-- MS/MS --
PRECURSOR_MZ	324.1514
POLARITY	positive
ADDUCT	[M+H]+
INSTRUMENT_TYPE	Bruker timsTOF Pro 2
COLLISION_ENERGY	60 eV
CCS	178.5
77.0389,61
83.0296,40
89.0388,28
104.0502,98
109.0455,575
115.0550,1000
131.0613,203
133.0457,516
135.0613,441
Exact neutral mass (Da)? 323.1434. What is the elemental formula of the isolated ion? C19H19FN3O+. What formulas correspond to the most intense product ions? 135.0613 C9H8F+; 133.0457 C9H6F+; 109.0455 C7H6F+; 77.0389 C6H5+. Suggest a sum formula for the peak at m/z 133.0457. C9H6F+. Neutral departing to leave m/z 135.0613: C10H11N3O. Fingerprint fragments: 109.0455 = fluorobenzyl, 77.0389 = phenyl. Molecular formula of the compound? C19H18FN3O. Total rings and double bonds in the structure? 12. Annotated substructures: amide; benzene ring; imidazole; aryl fluoride. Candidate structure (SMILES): CN(Cc1nc2ccccc2[nH]1)C(=O)C1(c2ccc(F)cc2)CC1.
